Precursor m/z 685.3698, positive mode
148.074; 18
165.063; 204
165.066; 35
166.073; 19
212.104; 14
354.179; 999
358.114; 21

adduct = [2M+Na]+
formula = C18H25N3O3
precursor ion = C36H50N6NaO6+
groups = amide; urea; benzene ring; pyrrolidine
smiles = CC(NC(=O)N1CC2COCC2(c2ccccc2)C1)C(=O)N(C)C
instrument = Bruker timsTOF Pro 2
collision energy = 60 eV
ccs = 256.1
